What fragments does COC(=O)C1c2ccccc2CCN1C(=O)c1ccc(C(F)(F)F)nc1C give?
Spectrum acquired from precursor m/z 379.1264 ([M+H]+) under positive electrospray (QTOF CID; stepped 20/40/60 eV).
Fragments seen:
ion 91.0421: 3 | ion 113.0202: 3 | ion 115.0357: 2 | ion 120.0249: 2 | ion 130.0657: 11 | ion 132.0814: 17 | ion 140.0311: 22 | ion 142.0464: 7 | ion 160.0374: 46 | ion 168.0261: 16 | ion 170.0416: 9 | ion 188.0324: 70 | ion 190.0481: 27 | ion 190.0868: 6 | ion 192.1018: 3 | ion 319.1058: 21 | ion 379.1275: 100
